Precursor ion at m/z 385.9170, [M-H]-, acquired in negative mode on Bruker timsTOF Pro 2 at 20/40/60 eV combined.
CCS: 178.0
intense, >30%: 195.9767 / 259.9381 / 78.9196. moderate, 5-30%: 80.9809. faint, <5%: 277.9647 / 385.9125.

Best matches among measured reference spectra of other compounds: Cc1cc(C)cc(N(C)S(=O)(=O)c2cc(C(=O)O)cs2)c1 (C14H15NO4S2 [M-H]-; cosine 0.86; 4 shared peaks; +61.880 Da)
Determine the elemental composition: C13H10BrNO4S2
Contained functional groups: carboxylic acid, aniline nitrogen, sulfonamide, benzene ring, thiophene, aryl bromide
2D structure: O=C(O)c1csc(S(=O)(=O)N2CCc3cc(Br)ccc32)c1
